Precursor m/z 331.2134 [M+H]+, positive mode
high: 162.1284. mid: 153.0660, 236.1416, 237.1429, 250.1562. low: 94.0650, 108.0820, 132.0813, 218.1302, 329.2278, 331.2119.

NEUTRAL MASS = 330.2056
FORMULA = C18H26N4O2
PRECURSOR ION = C18H27N4O2+
SMILES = COCCn1ccc(C(=O)N2CCCCCC2c2cccn2C)n1
INSTRUMENT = Bruker timsTOF Pro 2
COLLISION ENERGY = 20 eV
CCS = 272.7
